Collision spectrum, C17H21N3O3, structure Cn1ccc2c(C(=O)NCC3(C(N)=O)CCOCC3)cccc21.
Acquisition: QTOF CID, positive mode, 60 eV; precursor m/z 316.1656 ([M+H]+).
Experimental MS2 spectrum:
m/z | I(rel) | ion
77.0389 | 13 | C6H5+
103.0544 | 31 | 
128.0499 | 10 | C9H6N+
130.0655 | 100 | C9H8N+
158.0614 | 22 | C10H8NO+
